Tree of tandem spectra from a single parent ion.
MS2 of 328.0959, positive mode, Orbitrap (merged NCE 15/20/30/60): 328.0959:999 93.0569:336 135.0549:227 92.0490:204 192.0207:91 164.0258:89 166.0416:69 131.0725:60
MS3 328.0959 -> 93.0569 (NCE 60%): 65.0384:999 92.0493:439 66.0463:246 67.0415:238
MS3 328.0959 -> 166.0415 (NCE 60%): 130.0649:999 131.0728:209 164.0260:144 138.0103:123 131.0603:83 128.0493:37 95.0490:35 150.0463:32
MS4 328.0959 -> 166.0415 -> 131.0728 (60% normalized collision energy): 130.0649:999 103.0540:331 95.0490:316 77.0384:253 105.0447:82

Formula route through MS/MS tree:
C16H15ClN5O+ -(C10H8ClN4O)-> C6H7N+
Adduct	[M+H]+
Formula	C16H14ClN5O
Smiles	C(=O)(NCc1cccnc1)c1nnn(-c2cccc(Cl)c2)c1C
